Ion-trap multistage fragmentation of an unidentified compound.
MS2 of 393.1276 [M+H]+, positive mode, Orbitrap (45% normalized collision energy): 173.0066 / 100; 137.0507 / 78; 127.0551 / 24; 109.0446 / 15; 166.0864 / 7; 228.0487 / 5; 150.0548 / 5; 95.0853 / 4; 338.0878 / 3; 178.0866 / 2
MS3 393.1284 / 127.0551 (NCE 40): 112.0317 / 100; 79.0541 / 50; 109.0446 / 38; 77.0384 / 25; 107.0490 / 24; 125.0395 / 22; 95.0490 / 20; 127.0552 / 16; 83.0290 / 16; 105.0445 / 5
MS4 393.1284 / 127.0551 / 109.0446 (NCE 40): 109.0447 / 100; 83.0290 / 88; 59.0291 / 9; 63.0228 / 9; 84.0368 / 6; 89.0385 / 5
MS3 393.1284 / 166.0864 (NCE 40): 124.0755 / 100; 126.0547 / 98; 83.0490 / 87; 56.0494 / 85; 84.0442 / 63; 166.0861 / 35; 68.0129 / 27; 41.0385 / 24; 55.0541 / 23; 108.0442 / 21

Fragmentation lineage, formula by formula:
C19H22FN2O4S+, minus C10H10FNO2S gives C9H12NO2+
Formula: C19H21FN2O4S
Smiles: Cc1cc(S(=O)(=O)N2CC(Oc3cc(C)n(C4CC4)c(=O)c3)C2)ccc1F
